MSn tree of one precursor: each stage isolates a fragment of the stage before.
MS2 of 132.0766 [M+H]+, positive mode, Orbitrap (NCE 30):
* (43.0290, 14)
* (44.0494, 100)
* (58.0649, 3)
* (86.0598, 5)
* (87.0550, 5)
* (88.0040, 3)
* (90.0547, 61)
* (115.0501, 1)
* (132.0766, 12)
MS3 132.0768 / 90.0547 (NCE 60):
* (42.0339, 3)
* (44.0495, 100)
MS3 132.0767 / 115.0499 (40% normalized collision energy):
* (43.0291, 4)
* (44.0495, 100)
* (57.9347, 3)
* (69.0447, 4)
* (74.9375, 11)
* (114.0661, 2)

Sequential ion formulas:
C4H10N3O2+, minus CH2N2 gives C3H8NO2+
C4H10N3O2+, minus H3N gives C4H7N2O2+
1. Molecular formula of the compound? C4H9N3O2
2. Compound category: Organic acids and derivatives > Carboxylic acids and derivatives > Amino acids, peptides, and analogues
3. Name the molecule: creatine
4. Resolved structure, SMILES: CN(CC(=O)O)C(=N)N
5. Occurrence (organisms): Homo sapiens, Mus musculus
